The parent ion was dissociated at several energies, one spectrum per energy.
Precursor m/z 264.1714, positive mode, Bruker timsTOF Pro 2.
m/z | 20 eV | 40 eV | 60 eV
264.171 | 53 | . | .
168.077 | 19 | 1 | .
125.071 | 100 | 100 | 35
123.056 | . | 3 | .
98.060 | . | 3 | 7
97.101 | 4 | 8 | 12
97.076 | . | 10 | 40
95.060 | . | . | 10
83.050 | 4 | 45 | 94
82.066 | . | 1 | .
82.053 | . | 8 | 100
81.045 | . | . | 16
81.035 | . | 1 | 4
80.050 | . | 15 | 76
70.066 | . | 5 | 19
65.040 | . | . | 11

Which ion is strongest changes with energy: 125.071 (C6H9N2O+) at the low end, 82.053 (C4H6N2+) at the high end.
adduct: [M+H]+
fragments: 168.077 C7H10N3O2+, 125.071 C6H9N2O+, 97.101 C7H13+, 97.076 C5H9N2+, 95.060 C5H7N2+, 83.050 C5H7O+, 82.053 C4H6N2+, 81.045 C4H5N2+
formula: C14H21N3O2
smiles: CC1(CNC(=O)c2nnc(C3(C)CC3)o2)CCCC1
